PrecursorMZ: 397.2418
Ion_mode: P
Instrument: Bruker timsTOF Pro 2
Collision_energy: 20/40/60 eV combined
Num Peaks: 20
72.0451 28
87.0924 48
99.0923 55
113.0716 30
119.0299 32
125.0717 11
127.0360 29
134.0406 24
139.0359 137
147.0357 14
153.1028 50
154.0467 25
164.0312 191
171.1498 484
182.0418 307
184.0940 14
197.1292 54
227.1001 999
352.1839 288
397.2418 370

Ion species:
[M+H]+
What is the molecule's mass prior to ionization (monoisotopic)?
396.2337
Which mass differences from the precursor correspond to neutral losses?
C2H7N (dimethylamine or ethylamine) to 352.1839
Which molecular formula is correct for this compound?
C20H30F2N4O2
Please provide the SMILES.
CN(C)C(CNC(=O)N1CCN(C2CCOCC2)CC1)c1c(F)cccc1F
